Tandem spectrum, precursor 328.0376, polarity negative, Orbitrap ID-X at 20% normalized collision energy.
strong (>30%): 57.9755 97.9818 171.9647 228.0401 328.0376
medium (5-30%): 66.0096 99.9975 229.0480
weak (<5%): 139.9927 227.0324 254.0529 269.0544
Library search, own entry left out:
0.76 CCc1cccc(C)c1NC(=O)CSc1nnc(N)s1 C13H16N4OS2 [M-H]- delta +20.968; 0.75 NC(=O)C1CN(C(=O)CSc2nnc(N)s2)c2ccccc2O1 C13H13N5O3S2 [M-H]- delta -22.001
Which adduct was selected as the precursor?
[M-H]-
Exact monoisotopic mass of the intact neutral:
329.0439
Molecular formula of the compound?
C11H15N5OS3
Annotation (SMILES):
CC(C)(C)c1csc(NC(=O)CSc2nnc(N)s2)n1
